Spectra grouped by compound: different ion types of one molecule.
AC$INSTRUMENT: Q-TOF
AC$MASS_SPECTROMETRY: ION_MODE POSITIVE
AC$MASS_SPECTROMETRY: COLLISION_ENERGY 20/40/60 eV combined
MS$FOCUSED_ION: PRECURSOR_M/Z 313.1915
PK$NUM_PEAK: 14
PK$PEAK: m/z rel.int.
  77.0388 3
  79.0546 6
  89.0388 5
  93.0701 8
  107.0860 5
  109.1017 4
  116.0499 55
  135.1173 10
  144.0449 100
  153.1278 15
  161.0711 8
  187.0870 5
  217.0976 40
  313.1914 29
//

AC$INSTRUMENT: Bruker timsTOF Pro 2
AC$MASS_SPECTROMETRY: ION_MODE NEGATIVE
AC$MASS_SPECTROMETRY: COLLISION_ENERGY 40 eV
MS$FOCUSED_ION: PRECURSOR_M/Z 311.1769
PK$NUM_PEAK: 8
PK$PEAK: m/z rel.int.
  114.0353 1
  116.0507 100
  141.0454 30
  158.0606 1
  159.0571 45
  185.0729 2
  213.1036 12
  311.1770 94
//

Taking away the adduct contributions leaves 312.1842 from 313.1915 as [M+H]+, 312.1842 from 311.1769 as [M-H]-.
Q: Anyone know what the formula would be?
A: C19H24N2O2
Q: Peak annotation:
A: from the [M-H]- precursor, 213.1036 C13H13N2O-; 159.0571 C9H7N2O-; 141.0454 C9H5N2-; 116.0507 C8H6N-
Q: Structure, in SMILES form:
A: O=C(NC1CCOC2(CCCCC2)C1)c1cccc2cc[nH]c12
